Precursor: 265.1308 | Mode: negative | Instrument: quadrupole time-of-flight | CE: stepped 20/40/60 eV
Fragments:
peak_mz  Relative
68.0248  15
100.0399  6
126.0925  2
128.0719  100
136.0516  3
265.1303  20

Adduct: [M-H]-
Neutral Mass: 266.1379
Precursor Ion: C12H17N4O3-
Formula: C12H18N4O3
Groups: carboxylic acid, amide
Smiles: O=C(O)CN(C(=O)CCCn1cncn1)C1CCC1
Name: 2-[N-cyclobutyl-4-(1H-1,2,4-triazol-1-yl)butanamido]acetic acid
